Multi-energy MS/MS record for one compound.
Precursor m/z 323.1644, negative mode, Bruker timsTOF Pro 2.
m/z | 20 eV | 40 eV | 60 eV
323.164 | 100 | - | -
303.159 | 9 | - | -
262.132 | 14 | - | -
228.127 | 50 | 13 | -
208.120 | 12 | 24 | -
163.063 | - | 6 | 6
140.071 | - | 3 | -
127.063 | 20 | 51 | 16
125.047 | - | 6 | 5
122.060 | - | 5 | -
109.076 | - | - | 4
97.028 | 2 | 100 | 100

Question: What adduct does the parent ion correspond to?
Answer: [M-H]-
Question: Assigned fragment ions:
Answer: 262.132 C12H16N5O2-; 228.127 C9H15FN5O-; 208.120 C9H14N5O-; 127.063 C4H7N4O-
Question: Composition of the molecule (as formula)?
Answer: C14H21FN6O2
Question: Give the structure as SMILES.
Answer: Cc1cc(CN2CC(F)CC2CN(C)Cc2nc(=O)[nH][nH]2)on1
